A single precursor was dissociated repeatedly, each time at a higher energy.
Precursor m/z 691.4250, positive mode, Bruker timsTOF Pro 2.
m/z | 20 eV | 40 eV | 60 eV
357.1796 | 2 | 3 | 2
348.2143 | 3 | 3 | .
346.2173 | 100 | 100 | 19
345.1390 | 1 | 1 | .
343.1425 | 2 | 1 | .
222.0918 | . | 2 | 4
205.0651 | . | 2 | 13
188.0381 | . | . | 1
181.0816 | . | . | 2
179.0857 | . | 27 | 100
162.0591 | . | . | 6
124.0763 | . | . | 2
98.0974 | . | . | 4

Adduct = [2M+H]+
Formula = C16H31N3O3S
Smiles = CC(CC1CCCCC1)NC(=O)N1CCC(CS(N)(=O)=O)CC1
